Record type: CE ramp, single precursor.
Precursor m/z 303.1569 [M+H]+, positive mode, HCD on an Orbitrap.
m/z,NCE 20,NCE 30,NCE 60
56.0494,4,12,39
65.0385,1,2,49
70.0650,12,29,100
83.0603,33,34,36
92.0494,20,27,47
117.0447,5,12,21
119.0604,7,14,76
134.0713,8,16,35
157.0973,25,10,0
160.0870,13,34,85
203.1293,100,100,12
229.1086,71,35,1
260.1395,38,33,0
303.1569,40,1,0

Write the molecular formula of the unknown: C14H18N6O2. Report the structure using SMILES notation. CCOC(=O)N1CCN(c2nnnn2-c2ccccc2)CC1.
